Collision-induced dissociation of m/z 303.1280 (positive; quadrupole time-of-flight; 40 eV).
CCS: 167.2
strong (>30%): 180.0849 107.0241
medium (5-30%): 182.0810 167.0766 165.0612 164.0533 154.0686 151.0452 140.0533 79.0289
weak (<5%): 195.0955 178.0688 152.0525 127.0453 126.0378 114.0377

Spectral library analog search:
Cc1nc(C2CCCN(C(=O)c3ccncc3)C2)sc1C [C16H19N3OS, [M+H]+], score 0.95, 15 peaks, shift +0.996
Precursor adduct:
[M+H]+
What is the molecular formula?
C15H18N4OS
Determine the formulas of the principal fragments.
180.0849 C10H14NS+; 165.0612 C9H11NS+; 107.0241 C5H3N2O+
Fragment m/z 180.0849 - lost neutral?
C5H5N3O
Which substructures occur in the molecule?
amide; piperidine; thiazole; pyrimidine
Write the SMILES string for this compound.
CCc1csc(C2CCCN(C(=O)c3cncnc3)C2)n1
Identify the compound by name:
5-[3-(4-ethyl-1,3-thiazol-2-yl)piperidine-1-carbonyl]pyrimidine
